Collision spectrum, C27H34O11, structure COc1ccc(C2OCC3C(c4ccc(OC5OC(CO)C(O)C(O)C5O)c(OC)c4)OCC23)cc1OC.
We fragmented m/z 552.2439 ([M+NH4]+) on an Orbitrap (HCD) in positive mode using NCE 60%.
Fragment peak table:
137.0597  100 C8H9O2+, 189.0912  72 C12H13O2+, 175.0756  71 C11H11O2+, 151.0754  58 C9H11O2+, 174.0678  42 C11H10O2+, 201.0912  37 C13H13O2+, 187.0755  36 C12H11O2+, 160.0520  18 C10H8O2+
